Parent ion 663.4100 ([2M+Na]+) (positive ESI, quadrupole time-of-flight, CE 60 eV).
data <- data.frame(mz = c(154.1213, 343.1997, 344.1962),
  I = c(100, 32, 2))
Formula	C18H28N2O3
Fragments	343.1997 C18H28N2NaO3+; 154.1213 C7H17NNaO+
Smiles	CC(C)N(CC(C)(C)O)C(=O)NCC1CCOc2ccccc21
